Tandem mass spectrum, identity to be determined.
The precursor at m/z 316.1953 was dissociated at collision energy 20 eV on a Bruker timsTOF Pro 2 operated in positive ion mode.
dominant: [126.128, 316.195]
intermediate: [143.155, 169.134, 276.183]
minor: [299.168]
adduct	[M+H]+
formula	C14H23F2N5O
smiles	Cn1ncc(NC(=O)NC2CCNCC(C)(C)C2)c1C(F)F
